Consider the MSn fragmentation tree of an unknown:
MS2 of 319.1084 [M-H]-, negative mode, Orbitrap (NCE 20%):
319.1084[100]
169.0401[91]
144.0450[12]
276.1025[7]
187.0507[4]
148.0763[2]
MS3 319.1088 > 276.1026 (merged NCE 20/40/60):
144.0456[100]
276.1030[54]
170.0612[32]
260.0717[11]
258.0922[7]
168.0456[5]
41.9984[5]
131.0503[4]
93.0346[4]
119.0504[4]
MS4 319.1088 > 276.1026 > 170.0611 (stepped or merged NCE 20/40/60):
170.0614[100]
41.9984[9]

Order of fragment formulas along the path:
C19H15N2O3- -(CHNO)-> C18H14NO2-
Deduce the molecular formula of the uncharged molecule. C19H16N2O3
Output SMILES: CC1Oc2ccccc2C1NC(=O)c1c[nH]c(=O)c2ccccc12
